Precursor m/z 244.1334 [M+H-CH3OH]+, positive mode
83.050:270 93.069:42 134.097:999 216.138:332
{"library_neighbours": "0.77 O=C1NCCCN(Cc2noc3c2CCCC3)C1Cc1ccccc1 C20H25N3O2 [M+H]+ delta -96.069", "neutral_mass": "275.1521", "candidate_formulas": "C16H21NO3 (+0.7 ppm), C13H22FNO4 (-3.4 ppm), C9H18FN7O2 (+6.3 ppm), C14H18FN5 (-8.3 ppm); 10 CHNOPSFCl formulas within 10 ppm", "formula": "C16H21NO3", "neutral_losses": "CO (carbon monoxide) to 216.138", "name": "methyl 2-methyl-3-[(2-methylcyclopropyl)formamido]-2-phenylpropanoate", "smiles": "COC(=O)C(C)(CNC(=O)C1CC1C)c1ccccc1", "instrument": "Bruker timsTOF Pro 2", "collision_energy": "stepped 20/40 eV", "ccs": "152.5"}
